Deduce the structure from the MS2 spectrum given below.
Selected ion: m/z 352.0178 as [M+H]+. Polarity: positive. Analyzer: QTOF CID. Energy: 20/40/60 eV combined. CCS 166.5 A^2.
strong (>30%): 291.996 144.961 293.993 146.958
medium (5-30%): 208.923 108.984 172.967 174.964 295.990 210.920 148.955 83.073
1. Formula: C13H15Cl2NO4S
2. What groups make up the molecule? ester, methoxy, sulfonamide, benzene ring, piperidine, aryl chloride
3. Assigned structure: COC(=O)C1CCCCN1S(=O)(=O)c1cc(Cl)ccc1Cl
